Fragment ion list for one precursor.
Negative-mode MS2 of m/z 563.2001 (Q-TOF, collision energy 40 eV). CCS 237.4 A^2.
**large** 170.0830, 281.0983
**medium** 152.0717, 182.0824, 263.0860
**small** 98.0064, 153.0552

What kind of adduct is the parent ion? [2M-H]-
Molecule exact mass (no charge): 282.1038
Give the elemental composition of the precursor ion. C26H35N4O6S2-
Which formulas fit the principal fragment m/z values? 263.0860 C13H15N2O2S-; 170.0830 C8H12NO3-; 152.0717 C8H10NO2-
m/z 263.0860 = C13H15N2O2S-
Composition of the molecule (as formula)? C13H18N2O3S
Degrees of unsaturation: 6
Functional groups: carboxylic acid, amide, thiazole
Structure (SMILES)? O=C(O)C1CCC(C(=O)NCCc2nccs2)CC1
